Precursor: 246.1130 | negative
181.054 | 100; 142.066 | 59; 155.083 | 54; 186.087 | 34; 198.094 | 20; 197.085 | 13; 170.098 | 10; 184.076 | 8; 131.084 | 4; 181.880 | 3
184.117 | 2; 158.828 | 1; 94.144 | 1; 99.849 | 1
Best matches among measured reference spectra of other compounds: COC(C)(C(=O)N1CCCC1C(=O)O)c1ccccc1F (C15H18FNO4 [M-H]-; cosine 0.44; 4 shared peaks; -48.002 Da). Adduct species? [M-H]-. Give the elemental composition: C14H17NO3. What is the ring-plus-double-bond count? 7. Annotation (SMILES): CN(CC(=O)O)C(=O)c1ccc2c(c1)CCCC2. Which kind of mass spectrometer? Bruker timsTOF Pro 2. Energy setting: 60 eV. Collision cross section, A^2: 178.8.
